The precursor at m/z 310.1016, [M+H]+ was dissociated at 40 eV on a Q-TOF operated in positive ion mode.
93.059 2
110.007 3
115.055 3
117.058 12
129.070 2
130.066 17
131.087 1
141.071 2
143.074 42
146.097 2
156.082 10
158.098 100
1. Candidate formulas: C14H16FN3O2S (-1.3 ppm), C17H15N3OS (+2.4 ppm), C8H16ClN7O4 (-2.9 ppm), C10H19ClF3NO4 (-3.7 ppm); 47 CHNOPSFCl formulas within 10 ppm
2. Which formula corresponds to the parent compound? C17H15N3OS
3. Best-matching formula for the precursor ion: C17H16N3OS+
4. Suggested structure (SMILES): c1csc(-c2noc(CN3CC4(CC4)c4ccccc43)n2)c1
